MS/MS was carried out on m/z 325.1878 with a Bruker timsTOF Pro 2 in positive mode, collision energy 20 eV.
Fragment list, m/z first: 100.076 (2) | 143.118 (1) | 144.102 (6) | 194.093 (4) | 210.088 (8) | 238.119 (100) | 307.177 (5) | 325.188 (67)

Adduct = [M+H]+
Candidate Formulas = C15H24N4O4 (+2.4 ppm), C10H25ClN8O2 (+5.0 ppm), C16H25FN4S (+6.6 ppm), C13H23F3N4O2 (+9.9 ppm); 25 CHNOPSFCl formulas within 10 ppm
Formula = C15H24N4O4
Neutral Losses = C4H9NO (morpholine) to 238.119
Diagnostic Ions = 100.076 = methylene-morpholinium
Smiles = CCOC(=O)c1cnc(NC(CO)CN2CCOCC2)nc1C
